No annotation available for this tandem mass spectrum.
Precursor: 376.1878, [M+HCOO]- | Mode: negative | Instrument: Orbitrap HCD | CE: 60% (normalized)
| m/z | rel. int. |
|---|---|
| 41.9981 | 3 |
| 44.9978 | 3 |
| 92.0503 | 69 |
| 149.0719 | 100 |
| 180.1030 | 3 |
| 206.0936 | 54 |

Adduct [M+HCOO]- -> M = 376.1878 - 44.9982 = 331.1896 Da
Within 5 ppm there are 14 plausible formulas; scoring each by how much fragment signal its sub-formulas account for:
C18H25N3O3 0.0 ppm, 100%
C16H27F2N3S +0.7 ppm, 100%
C11H25N9OS -2.1 ppm, 100%
C12H26N7O2P +3.1 ppm, 100%
Tied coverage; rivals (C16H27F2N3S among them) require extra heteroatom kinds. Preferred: C18H25N3O3, 0.0 ppm, RDBE 8.
Fragment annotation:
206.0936 C10H12N3O2-, loss of C9H14O3
180.1030 C10H14NO2-, loss of C9H12N2O3
149.0719 C8H9N2O-, loss of C11H17NO4
92.0503 C6H6N-, loss of C13H20N2O5
41.9981 CNO-, loss of C18H26N2O4; cyanate
Rough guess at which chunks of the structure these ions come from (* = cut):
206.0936 *NCC(=O)Nc1ccc(C(=O)NC)cc1
180.1030 *C(=O)CNC(=O)CCC1CCCC1
149.0719 *Nc1ccc(C(=O)NC)cc1
92.0503 *Nc1ccc(*)cc1
We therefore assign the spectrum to CNC(=O)c1ccc(NC(=O)CNC(=O)CCC2CCCC2)cc1, a compound of formula C18H25N3O3.
